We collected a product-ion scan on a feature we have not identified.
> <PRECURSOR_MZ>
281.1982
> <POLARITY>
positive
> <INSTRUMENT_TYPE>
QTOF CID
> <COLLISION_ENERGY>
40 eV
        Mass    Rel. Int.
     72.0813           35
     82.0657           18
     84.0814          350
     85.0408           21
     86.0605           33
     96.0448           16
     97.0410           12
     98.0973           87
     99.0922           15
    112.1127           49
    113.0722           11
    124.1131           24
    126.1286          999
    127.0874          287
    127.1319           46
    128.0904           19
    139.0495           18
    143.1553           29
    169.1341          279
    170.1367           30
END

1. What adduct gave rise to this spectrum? [M+H]+
2. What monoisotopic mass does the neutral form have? 280.1899
3. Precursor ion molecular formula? C14H25N4O2+
4. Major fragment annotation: 169.1341 C9H17N2O+; 127.0874 C6H11N2O+; 126.1286 C8H16N+; 98.0973 C6H12N+; 84.0814 C5H10N+
5. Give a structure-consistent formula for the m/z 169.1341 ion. C9H17N2O+
6. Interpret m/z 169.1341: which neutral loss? C5H8N2O
7. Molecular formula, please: C14H24N4O2
8. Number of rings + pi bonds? 5
9. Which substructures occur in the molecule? tertiary amine, urea, pyrrolidine
10. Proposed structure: CCCN1CCCC1CNC(=O)Nc1c(C)noc1C
